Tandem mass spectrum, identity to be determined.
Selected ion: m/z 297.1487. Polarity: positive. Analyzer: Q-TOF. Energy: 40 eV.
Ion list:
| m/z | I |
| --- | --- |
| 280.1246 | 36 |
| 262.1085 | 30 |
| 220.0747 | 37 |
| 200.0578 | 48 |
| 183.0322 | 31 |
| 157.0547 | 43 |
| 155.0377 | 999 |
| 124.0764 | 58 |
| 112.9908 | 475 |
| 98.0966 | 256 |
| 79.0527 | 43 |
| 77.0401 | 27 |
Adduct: [M+H]+
Neutral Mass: 296.1404
Formula: C14H21ClN4O
Smiles: CC(C)c1ncc(Cl)c(C(=O)N2CCC(CN)CC2)n1
Name: 1-{1-[5-chloro-2-(propan-2-yl)pyrimidine-4-carbonyl]piperidin-4-yl}methanamine
